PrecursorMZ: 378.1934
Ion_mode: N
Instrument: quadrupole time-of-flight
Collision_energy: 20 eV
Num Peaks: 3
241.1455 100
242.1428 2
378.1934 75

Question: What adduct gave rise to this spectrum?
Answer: [M-H]-
Question: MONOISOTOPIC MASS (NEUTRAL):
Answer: 379.2008
Question: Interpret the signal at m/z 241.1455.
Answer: C14H17N4-
Question: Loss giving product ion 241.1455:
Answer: C7H7NO2
Question: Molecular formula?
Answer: C21H25N5O2
Question: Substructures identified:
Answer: ester, methoxy, aniline nitrogen, benzene ring
Question: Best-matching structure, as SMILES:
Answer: COC(=O)c1cc(CNc2cc(-c3nnc4n3CCCCC4)ccc2C)c[nH]1
